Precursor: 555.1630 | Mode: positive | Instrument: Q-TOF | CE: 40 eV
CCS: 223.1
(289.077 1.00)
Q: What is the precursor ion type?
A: [2M+Na]+
Q: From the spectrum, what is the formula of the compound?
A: C13H12F2N2O2
Q: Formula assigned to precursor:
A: C26H24F4N4NaO4+
